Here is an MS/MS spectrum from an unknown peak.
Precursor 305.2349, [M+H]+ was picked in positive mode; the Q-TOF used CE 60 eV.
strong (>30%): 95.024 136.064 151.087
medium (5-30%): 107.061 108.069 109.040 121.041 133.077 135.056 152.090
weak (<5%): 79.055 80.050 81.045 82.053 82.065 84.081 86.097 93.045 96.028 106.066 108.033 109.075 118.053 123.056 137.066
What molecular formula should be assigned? C17H28N4O. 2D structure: CC1CN(C(=O)c2c[nH]nc2C(C)(C)C)CCN(C2CC2)C1.
